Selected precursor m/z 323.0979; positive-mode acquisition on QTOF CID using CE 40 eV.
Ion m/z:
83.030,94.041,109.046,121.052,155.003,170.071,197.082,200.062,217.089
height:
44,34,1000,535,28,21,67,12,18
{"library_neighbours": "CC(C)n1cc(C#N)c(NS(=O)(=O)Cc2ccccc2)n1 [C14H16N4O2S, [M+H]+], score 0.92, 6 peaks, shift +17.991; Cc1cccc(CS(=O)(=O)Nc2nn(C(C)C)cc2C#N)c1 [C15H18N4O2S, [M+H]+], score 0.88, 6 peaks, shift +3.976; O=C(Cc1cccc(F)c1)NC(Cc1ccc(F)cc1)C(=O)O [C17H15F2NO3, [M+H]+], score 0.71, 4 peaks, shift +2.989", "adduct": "[M+H]+", "candidate_formulas": "C12H18O10 (+1.9 ppm), C14H15FN4O2S (+2.0 ppm), C12H19ClN2O6 (-7.9 ppm); 72 CHNOPSFCl formulas within 10 ppm", "formula": "C14H15FN4O2S", "diagnostic_ions": "109.046 = fluorobenzyl", "smiles": "CC(C)n1cc(C#N)c(NS(=O)(=O)Cc2ccccc2F)n1", "name": "N-[4-cyano-1-(propan-2-yl)-1H-pyrazol-3-yl]-1-(2-fluorophenyl)methanesulfonamide"}
